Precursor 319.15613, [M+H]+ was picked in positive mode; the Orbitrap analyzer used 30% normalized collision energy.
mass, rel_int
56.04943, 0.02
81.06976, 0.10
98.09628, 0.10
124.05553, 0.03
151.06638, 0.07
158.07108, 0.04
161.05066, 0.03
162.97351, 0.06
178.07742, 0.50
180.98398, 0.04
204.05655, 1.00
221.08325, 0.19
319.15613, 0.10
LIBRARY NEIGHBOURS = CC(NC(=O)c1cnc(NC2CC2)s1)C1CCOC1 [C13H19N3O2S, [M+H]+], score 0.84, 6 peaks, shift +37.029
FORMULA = C16H19FN4O2
PRECURSOR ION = C16H20FN4O2+
FRAGMENTS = 221.08325 C10H10FN4O+, 204.05655 C10H7FN3O+, 178.07742 C9H9FN3+
SMILES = O=C(Nc1cnn(-c2ccccc2F)c1)NC1CCC(O)CC1
NAME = 3-[1-(2-fluorophenyl)-1H-pyrazol-4-yl]-1-[(1r,4r)-4-hydroxycyclohexyl]urea
